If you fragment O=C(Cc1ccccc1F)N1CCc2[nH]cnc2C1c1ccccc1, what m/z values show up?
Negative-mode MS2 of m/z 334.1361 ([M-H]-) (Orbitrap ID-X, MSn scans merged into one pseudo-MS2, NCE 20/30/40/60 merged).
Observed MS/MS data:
41.998 48
115.055 14
116.050 14
132.045 22
152.050 18
167.061 73
169.076 100
198.102 27
